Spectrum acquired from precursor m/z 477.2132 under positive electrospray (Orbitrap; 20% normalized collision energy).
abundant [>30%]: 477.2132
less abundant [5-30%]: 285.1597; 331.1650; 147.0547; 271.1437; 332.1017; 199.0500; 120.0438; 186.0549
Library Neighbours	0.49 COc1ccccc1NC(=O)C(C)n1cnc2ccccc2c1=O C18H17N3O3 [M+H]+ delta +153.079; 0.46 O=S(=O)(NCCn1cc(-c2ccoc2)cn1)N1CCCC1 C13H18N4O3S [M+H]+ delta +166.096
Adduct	[M+H]+
Candidate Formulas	C26H28N4O5 (-0.1 ppm), C17H38FN4O4PS2 (+0.7 ppm), C32H26F2N2 (-1.0 ppm), C27H24N8O (-2.9 ppm), C22H36O9S (-4.4 ppm); 117 CHNOPSFCl formulas within 5 ppm
Formula	C26H28N4O5
Fragments	332.1017 C19H14N3O3+; 331.1650 C18H23N2O4+; 285.1597 C17H21N2O2+; 271.1437 C16H19N2O2+; 147.0547 C8H7N2O+
Class	Organic acids and derivatives > Carboxylic acids and derivatives > Amino acids, peptides, and analogues
Smiles	COC(=O)C(CC1(O)c2ccccc2N2C(=O)C(CC(C)C)NC21)n1cnc2ccccc2c1=O
